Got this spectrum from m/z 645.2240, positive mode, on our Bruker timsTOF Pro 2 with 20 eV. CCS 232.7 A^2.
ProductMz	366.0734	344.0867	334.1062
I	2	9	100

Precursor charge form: [2M+Na]+
Best-fit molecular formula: C15H18FNO5
Key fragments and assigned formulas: 334.1062 C15H18FNNaO5+
